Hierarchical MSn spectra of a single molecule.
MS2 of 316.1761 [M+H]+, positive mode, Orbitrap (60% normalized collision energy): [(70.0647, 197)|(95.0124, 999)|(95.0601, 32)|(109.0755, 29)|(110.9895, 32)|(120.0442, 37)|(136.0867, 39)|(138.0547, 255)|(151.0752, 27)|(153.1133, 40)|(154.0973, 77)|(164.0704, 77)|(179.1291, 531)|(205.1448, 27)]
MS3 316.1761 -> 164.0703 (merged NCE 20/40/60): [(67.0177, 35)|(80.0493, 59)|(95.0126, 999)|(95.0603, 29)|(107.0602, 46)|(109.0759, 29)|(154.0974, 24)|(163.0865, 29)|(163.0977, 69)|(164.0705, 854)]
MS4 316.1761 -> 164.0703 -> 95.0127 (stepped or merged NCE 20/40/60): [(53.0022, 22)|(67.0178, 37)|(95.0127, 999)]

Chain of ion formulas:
C16H22N5O2+ -(C7H12N4)-> C9H10NO2+ -(C4H7N)-> C5H3O2+
1. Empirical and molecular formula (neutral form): C16H21N5O2
2. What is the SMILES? c1ccc(C(=O)N2CCN(c3nc(C)cc(N(C)C)n3)CC2)o1
